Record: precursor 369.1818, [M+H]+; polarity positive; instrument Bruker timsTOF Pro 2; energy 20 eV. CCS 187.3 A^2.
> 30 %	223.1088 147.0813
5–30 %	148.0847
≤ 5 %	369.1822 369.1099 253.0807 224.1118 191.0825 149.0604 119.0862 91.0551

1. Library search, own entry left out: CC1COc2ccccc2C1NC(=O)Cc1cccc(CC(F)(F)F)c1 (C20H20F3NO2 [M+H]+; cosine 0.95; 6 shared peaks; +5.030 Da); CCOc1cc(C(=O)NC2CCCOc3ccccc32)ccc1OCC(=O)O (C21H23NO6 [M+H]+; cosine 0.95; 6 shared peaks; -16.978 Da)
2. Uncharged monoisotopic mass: 368.1736
3. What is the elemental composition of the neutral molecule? C21H24N2O4
4. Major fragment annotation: 223.1088 C11H15N2O3+; 149.0604 C9H9O2+; 147.0813 C10H11O+; 91.0551 C7H7+
5. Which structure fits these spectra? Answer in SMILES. COC(=O)c1ccc(CN(C)C(=O)NC2CC(C)Oc3ccccc32)cc1
6. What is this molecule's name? methyl 4-{[methyl({[(2R,4R)-2-methyl-3,4-dihydro-2H-1-benzopyran-4-yl]carbamoyl})amino]methyl}benzoate
